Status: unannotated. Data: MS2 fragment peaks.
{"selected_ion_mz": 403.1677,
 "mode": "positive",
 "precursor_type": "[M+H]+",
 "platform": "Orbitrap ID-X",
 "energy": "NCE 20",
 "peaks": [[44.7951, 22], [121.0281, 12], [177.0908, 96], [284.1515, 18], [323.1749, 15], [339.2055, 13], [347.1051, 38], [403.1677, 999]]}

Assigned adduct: [M+H]+. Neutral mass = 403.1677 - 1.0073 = 402.1604 Da.
5 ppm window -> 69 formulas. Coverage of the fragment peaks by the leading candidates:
C16H27ClN6O2S -0.1 ppm, 81%
C15H27N6O3PS +0.3 ppm, 90%
C14H23FN8O3S +1.6 ppm, 90%
C21H26N2O4S -2.2 ppm, 90%
Coverage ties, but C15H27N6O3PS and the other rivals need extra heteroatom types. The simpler C21H26N2O4S is right (-2.2 ppm; RDBE 10).
Explaining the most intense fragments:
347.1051 C17H19N2O4S+, loss of butene (C4H8)
177.0908 C11H13O2+, loss of C10H14N2O2S
Identified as C1CCS(=O)(=O)N(c2ccc(NC(=O)c3ccc(OCCCC)cc3)cc2)C1 (molecular formula C21H26N2O4S).
